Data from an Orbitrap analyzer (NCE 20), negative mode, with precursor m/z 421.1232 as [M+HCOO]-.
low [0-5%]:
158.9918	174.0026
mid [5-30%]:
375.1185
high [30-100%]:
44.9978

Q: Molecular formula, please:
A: C19H21FN2O3S
Q: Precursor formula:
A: C20H22FN2O5S-
Q: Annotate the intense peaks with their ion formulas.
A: 375.1185 C19H20FN2O3S-
Q: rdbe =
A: 10
Q: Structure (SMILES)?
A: S(=O)(=O)(c1ccccc1F)N1CCC(C(=O)NCc2ccccc2)CC1
